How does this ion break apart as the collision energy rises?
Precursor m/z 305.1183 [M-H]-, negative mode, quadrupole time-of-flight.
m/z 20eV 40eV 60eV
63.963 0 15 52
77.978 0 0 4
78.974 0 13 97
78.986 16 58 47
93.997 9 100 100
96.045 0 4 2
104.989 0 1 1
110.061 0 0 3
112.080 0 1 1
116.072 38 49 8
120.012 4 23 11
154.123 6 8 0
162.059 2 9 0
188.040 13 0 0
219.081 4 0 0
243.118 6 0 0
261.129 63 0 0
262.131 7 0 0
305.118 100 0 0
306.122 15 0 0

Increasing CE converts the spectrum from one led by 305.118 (C12H21N2O5S-) to one led by 93.997 (CH4NO2S-).
Question: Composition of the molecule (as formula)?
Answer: C12H22N2O5S
Question: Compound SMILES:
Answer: C1CN(S(C)(=O)=O)CCC1C(=O)N(CC(=O)O)C(C)C
